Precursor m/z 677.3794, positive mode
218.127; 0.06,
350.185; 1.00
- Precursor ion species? [2M+Na]+
- Determine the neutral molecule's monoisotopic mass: 327.1947
- Suggest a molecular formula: C19H25N3O2
- What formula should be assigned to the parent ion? C38H50N6NaO4+
- Assign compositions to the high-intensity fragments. 350.185 C19H25N3NaO2+; 218.127 C10H17N3NaO+
- Annotated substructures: amide, benzene ring, pyrazole
- Report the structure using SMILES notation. n1(C(CC)CC)nc(C(=O)NC2COc3ccc(C)cc32)cc1C
- Which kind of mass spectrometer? Bruker timsTOF Pro 2
- CE: stepped 20/40/60 eV
- Collision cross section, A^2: 275.9
